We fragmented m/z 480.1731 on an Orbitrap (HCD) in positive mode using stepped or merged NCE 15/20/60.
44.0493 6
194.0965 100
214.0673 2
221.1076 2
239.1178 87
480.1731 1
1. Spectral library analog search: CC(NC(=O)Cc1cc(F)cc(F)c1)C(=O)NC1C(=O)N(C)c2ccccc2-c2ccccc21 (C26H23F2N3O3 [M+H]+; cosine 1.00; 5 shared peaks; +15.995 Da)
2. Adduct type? [M+H]+
3. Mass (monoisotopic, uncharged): 479.1657
4. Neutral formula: C26H23F2N3O4
5. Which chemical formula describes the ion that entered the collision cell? C26H24F2N3O4+
6. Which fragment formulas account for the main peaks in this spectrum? 239.1178 C15H15N2O+, 194.0965 C14H12N+, 44.0493 C2H6N+
7. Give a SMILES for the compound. CC(NC(=O)C(O)c1cc(F)cc(F)c1)C(=O)NC1C(=O)N(C)c2ccccc2-c2ccccc21
